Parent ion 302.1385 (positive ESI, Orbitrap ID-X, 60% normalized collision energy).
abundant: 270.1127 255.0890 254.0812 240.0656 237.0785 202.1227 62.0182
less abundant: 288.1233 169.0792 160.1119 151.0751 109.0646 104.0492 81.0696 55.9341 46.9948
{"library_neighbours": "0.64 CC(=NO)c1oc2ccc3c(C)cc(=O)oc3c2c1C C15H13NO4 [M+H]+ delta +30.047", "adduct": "[M+H]+", "formula": "C17H19NO4", "precursor_ion": "C17H20NO4+", "rdbe": "9", "smiles": "COC(=O)c1c(O)cc(C(C)(C)C)n(-c2ccccc2)c1=O"}
